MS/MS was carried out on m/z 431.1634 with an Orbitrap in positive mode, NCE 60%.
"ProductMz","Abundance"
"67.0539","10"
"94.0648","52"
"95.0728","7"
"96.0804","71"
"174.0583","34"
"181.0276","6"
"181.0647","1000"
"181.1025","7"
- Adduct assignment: [M+H]+
- Candidate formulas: C22H26N2O5S (-0.3 ppm), C21H24FN4O3P (-2.1 ppm), C23H28ClN2O2P (-3.6 ppm), C24H28Cl2N2O (-4.1 ppm); 103 CHNOPSFCl formulas within 5 ppm
- Predicted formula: C22H26N2O5S
- PRECURSOR_FORMULA: C22H27N2O5S+
- Which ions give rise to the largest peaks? 181.0647 C13H9O+, 174.0583 C7H12NO2S+, 96.0804 C6H10N+, 94.0648 C6H8N+
- Write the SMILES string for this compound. c1ccc2c(c1)Oc1ccccc1C2C(=O)NCC1(OC)CCN(S(C)(=O)=O)CC1
